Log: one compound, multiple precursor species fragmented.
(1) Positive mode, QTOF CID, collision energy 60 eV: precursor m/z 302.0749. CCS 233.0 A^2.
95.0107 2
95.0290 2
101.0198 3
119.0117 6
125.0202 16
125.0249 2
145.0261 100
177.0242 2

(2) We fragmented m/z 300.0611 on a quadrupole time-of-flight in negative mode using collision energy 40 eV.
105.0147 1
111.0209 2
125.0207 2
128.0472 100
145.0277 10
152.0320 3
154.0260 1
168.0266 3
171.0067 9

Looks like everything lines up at 301.0676 from 302.0749 as [M+H]+; 301.0684 from 300.0611 as [M-H]- neutral.
Q: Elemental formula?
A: C12H10F3N3O3
Q: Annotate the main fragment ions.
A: from the [M+H]+ precursor, 145.0261 C7H4F3+, 125.0202 C7H3F2+
Q: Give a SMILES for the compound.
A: CC(NC(=O)Cc1cc(F)c(F)cc1F)c1noc(O)n1
Q: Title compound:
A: N-[1-(5-hydroxy-1,2,4-oxadiazol-3-yl)ethyl]-2-(2,4,5-trifluorophenyl)acetamide
